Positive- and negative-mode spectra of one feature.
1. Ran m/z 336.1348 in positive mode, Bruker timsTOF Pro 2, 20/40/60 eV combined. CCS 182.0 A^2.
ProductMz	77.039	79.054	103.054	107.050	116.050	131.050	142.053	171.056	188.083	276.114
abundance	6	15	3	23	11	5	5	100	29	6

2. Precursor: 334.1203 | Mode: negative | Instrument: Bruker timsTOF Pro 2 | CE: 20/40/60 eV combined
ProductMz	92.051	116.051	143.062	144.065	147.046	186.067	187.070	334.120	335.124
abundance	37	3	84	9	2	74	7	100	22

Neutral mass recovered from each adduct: 335.1275 from 336.1348 as [M+H]+; 335.1276 from 334.1203 as [M-H]-.
Deduce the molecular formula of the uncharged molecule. C19H17N3O3
Identify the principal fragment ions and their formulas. from the [M+H]+ precursor, 188.083 C10H10N3O+, 171.056 C10H7N2O+, 116.050 C8H6N+, 79.054 C6H7+, 77.039 C6H5+
What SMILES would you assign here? O=C(O)CC(NC(=O)c1ccn(-c2ccccc2)n1)c1ccccc1
What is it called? 3-phenyl-3-[(1-phenyl-1H-pyrazol-3-yl)formamido]propanoic acid
